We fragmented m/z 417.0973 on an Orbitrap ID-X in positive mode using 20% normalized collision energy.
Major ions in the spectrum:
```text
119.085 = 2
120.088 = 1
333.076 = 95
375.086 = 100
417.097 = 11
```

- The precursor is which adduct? [M+H]+
- Mass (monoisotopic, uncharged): 416.0896
- Precursor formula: C24H17O7+
- Annotated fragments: 375.086 C22H15O6+, 333.076 C20H13O5+
- What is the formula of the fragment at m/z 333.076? C20H13O5+
- Which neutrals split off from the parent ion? C2H2O (ketene) to 375.086
- Chemical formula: C24H16O7
- Compute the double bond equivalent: 17
- What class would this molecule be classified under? 1-benzopyrans
- Which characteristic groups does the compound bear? ester; lactone; benzene ring
- Can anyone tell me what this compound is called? Fluorescein diacetate
- Annotated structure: CC(=O)Oc1ccc2c(c1)Oc1cc(OC(C)=O)ccc1C21OC(=O)c2ccccc21
